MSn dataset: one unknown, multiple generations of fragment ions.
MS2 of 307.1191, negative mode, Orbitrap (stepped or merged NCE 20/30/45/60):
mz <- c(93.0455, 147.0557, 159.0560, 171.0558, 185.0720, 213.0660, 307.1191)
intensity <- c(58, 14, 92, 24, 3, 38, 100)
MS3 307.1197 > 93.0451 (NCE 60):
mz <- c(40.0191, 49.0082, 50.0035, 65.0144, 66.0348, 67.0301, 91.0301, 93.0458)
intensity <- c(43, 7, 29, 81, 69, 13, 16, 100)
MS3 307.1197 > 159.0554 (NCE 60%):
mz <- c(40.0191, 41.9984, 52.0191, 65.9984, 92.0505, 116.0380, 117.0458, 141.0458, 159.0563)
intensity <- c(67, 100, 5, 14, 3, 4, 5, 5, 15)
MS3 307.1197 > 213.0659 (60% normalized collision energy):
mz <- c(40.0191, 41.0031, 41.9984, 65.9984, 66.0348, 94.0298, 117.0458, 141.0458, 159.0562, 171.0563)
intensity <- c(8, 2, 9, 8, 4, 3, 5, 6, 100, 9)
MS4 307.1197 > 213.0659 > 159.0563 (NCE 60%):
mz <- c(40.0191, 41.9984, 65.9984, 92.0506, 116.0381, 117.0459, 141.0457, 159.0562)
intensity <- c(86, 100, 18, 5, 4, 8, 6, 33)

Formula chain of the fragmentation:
C17H15N4O2- -(C12H10N2O2)-> C5H5N2-
C17H15N4O2- -(C8H8N2O)-> C9H7N2O-
C17H15N4O2- -(C5H6N2)-> C12H9N2O2- -(C3H2O)-> C9H7N2O-
Question: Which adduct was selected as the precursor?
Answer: [M-H]-
Question: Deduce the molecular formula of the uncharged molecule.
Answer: C17H16N4O2
Question: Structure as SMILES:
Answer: c12ccccc1c(=O)nc(CCCC(=O)Nc1ccncc1)[nH]2
